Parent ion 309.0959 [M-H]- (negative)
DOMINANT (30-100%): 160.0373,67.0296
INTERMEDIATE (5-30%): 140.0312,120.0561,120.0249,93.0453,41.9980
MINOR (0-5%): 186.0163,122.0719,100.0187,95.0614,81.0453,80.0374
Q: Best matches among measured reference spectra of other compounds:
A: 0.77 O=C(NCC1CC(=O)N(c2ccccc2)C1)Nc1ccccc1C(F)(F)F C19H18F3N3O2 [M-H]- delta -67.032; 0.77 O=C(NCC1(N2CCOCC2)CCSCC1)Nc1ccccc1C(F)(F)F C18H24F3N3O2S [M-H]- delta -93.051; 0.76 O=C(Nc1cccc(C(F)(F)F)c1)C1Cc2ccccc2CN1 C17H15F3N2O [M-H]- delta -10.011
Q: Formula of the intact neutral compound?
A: C14H13F3N4O
Q: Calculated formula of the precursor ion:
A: C14H12F3N4O-
Q: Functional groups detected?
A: urea; benzene ring; imidazole; trifluoromethyl
Q: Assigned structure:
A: c1(NC(=O)N2CCn3cncc3C2)ccccc1C(F)(F)F
Q: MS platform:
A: Orbitrap ID-X
Q: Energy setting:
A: NCE 60
